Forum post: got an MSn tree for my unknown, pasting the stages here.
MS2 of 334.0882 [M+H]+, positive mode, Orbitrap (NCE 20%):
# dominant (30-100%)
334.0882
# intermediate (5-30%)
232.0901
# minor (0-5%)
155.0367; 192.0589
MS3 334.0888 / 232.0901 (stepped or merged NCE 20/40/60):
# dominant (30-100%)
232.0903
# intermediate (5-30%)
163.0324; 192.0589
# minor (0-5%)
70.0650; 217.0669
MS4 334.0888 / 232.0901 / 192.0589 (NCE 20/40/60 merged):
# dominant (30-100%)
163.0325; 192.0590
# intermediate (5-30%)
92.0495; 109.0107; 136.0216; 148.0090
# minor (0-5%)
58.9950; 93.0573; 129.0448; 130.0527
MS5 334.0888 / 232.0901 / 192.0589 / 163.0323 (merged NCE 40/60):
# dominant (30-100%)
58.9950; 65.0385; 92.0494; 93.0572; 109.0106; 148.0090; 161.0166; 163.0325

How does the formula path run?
C15H17ClN5S+, minus C3H3ClN2 gives C12H14N3S+, minus C3H4 gives C9H10N3S+, minus CH3N gives C8H7N2S+
MolecularFormula: C15H16ClN5S. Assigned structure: Cc1sc2ncnc(N3CC(Cn4cc(Cl)cn4)C3)c2c1C.
